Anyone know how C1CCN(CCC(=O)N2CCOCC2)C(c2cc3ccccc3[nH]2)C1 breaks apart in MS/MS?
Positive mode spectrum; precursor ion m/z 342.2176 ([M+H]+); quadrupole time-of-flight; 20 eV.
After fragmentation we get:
184.1128:100(C13H14N+) 211.1448:85(C11H19N2O2+) 342.2178:59(C20H28N3O2+) 213.1395:6(C14H17N2+) 225.1605:4(C12H21N2O2+)
159.1136:3(C7H15N2O2+)
